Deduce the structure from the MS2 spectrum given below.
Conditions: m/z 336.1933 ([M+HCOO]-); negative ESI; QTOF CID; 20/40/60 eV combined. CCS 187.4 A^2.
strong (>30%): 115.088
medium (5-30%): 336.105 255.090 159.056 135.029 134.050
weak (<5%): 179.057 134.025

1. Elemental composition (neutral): C16H25N3O2
2. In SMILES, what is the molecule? CCCNC(=O)CNC(=O)NCC(C)c1cccc(C)c1
3. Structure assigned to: 2-({[2-(3-methylphenyl)propyl]carbamoyl}amino)-N-propylacetamide
